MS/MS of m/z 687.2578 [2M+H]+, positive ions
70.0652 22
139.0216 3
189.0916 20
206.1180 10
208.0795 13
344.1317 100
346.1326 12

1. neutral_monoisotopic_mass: 343.1242
2. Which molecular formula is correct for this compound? C19H21NO3S
3. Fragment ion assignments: 344.1317 C19H22NO3S+; 189.0916 C12H13O2+; 70.0652 C4H8N+
4. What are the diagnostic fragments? 70.0652 = pyrrolinium (proline/pyrrolidine immonium)
5. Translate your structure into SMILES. O=C(CCc1ccsc1)N1CCCC1c1cccc2c1OCCO2
6. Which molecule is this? 1-[2-(2,3-dihydro-1,4-benzodioxin-5-yl)pyrrolidin-1-yl]-3-(thiophen-3-yl)propan-1-one
7. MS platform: Bruker timsTOF Pro 2
8. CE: stepped 20/40/60 eV
9. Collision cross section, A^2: 252.6
